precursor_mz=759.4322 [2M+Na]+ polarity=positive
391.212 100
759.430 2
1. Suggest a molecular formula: C21H28N4O2
2. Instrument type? Bruker timsTOF Pro 2
3. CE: 20/40/60 eV combined
4. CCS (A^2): 275.4
